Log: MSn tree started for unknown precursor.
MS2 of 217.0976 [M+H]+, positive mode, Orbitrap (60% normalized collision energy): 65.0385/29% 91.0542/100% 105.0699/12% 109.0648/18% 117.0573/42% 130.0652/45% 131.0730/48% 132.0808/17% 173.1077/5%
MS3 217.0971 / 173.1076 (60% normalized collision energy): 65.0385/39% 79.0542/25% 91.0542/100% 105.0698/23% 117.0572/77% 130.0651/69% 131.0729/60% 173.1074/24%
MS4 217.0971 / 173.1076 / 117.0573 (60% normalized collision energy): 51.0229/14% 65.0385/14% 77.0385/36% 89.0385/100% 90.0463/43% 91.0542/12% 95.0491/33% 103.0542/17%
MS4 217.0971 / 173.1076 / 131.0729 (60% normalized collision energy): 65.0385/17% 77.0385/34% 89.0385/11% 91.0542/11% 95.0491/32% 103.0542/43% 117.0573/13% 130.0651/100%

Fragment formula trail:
C12H13N2O2+, minus CO2 gives C11H13N2+, minus C2H4N gives C9H9N+
What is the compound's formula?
C12H12N2O2
Structure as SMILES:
Cc1cccc(-n2ncc(C(=O)O)c2C)c1
